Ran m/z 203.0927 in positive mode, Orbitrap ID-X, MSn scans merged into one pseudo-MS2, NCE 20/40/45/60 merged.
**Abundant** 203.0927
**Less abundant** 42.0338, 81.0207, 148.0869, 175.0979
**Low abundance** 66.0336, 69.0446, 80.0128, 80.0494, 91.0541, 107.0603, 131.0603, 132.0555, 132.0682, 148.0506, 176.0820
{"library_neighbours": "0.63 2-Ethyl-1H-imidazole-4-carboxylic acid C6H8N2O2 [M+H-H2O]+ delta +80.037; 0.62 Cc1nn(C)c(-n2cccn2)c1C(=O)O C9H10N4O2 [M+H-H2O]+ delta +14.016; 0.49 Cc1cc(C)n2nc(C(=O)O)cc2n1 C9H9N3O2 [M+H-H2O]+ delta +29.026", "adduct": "[M+H-H2O]+", "formula": "C10H12N4O2", "precursor_ion": "C10H11N4O+", "smiles": "Cc1cnn(-c2c(C(=O)O)c(C)nn2C)c1"}
